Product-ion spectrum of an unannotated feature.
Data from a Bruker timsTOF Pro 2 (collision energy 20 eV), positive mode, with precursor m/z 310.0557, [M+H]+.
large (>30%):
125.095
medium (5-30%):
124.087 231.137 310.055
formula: C13H16BrN3O
groups: benzene ring, aryl bromide
smiles: CCc1nnc(COc2ccc(Br)cc2C)n1C
